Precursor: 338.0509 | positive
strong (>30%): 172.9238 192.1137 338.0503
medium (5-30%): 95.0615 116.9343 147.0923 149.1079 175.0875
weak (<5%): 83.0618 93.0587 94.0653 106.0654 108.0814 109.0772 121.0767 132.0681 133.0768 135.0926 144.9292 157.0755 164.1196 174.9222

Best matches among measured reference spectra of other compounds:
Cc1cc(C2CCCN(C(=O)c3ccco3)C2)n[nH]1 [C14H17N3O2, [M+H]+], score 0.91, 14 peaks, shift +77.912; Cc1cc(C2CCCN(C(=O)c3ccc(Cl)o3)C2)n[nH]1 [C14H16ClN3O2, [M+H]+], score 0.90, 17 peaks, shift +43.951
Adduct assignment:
[M+H]+
What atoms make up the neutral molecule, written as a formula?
C14H16BrN3O2
Functional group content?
amide; piperidine; furan; pyrazole; aryl bromide
Assigned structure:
n1[nH]c(C)cc1C1CCCN(C(=O)c2ccc(Br)o2)C1
Instrument:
Bruker timsTOF Pro 2
Which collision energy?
20/40/60 eV combined
Collision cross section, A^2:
169.3
